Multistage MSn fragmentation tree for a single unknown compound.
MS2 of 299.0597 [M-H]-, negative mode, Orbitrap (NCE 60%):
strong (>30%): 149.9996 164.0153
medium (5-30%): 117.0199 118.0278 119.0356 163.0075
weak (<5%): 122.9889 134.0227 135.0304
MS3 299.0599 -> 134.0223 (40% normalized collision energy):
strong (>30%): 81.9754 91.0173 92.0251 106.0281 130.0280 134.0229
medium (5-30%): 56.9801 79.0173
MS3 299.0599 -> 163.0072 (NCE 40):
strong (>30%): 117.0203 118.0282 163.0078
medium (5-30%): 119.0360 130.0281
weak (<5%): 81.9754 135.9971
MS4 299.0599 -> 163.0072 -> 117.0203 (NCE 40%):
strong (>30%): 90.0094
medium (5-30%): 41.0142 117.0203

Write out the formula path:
C14H11N4O2S- -(C8H8O2)-> C6H3N4S- -(CH2S)-> C5HN4-
MolecularFormula: C14H12N4O2S
Elucidated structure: O=C(CSc1ncnc2nc[nH]c12)c1ccc(OC)cc1
